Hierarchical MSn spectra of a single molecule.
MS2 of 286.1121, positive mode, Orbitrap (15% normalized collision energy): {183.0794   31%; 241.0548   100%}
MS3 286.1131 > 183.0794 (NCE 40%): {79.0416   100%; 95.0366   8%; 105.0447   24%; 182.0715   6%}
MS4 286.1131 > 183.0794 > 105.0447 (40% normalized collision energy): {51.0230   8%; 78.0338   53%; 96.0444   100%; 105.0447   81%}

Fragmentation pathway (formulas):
C14H16N5S+ -(C3H7N2S)-> C11H9N3+ -(C5H4N)-> C6H5N2+
{"adduct": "[M+H]+", "formula": "C14H15N5S", "smiles": "c1(C(=NNC(=S)N(C)C)c2ccccn2)ccccn1", "name": "Dp44mT"}
